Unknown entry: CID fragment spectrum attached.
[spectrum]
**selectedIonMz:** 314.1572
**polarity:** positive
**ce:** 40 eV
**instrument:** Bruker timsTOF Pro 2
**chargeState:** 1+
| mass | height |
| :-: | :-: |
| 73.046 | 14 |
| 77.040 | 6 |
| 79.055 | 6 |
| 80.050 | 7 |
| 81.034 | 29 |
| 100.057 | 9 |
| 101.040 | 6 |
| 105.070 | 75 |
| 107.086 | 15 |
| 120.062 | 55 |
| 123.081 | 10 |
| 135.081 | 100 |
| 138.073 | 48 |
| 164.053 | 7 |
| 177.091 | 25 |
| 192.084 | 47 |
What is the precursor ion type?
[M+H]+
Write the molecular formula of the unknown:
C16H21F2NO3
Which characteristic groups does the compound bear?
amide, alcohol, benzene ring, pyrrolidine
What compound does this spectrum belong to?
1-[4,4-difluoro-2-(hydroxymethyl)pyrrolidin-1-yl]-3-(2,3-dimethylphenoxy)propan-1-one
Candidate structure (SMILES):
Cc1cccc(OCCC(=O)N2CC(F)(F)CC2CO)c1C
